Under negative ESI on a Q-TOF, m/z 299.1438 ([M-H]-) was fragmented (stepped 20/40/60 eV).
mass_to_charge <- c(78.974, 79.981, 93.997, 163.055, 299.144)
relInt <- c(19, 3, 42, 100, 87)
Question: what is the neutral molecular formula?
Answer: C14H24N2O3S
Question: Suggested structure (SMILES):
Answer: O=C(CC1CC2CCC1C2)N1CCCC1CS(N)(=O)=O
